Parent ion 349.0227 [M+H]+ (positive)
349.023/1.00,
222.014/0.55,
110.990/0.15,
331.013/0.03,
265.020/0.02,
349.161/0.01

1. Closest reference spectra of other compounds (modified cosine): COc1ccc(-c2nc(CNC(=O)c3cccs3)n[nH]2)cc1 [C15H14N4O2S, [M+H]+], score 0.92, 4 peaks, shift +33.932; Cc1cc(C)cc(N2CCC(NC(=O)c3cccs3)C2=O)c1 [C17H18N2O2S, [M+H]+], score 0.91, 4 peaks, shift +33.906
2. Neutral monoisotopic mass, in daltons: 348.0158
3. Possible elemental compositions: C8H15Cl2N4O5P (-0.8 ppm), C16H13ClN2OS2 (-1.0 ppm), C11H13ClF4N2S2 (+2.7 ppm), C13H5F5N2O4 (-4.4 ppm); 76 CHNOPSFCl formulas within 5 ppm
4. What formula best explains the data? C16H13ClN2OS2
5. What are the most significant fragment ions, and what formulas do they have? 222.014 C11H9ClNS+; 110.990 C5H3OS+
6. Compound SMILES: O=C(NCCc1csc(-c2ccc(Cl)cc2)n1)c1cccs1
7. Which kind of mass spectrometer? Orbitrap ID-X
8. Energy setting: 20% (normalized)
